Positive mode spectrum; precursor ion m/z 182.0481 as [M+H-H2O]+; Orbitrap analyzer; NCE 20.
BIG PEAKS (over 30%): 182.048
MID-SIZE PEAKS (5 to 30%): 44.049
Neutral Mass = 199.0512
Formula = C8H10ClN3O
Name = Lazabemide
Smiles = NCCNC(=O)c1ccc(Cl)cn1
